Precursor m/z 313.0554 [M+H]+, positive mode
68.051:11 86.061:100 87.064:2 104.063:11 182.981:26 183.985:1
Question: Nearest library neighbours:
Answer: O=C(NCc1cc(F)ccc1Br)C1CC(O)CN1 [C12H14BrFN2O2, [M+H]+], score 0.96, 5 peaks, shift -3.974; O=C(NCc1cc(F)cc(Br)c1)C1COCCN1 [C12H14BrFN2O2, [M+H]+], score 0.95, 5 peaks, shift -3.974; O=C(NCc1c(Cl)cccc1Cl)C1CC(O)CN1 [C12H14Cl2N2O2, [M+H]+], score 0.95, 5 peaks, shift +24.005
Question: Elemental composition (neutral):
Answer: C13H17BrN2O2
Question: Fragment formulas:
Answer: 182.981 C8H8Br+; 104.063 C8H8+; 86.061 C4H8NO+
Question: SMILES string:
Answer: O=C(NCCc1ccc(Br)cc1)C1CC(O)CN1
Question: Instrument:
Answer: Bruker timsTOF Pro 2
Question: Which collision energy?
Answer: 40 eV
Question: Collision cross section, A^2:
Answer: 162.4
